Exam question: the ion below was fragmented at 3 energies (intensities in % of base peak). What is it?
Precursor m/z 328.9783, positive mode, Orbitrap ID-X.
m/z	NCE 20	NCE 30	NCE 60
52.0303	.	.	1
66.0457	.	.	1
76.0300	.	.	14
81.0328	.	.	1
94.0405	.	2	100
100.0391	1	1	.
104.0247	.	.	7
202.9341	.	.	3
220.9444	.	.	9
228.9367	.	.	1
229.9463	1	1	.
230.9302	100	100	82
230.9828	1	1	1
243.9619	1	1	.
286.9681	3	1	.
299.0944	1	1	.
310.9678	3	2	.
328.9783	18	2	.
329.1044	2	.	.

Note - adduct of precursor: [M+H]+
Fragment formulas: 230.9302 C7H4IO+, 76.0300 C6H4+
Proposed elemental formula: C11H9IN2O2
Propose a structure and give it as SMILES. c1(C)cc(NC(=O)c2ccccc2I)no1
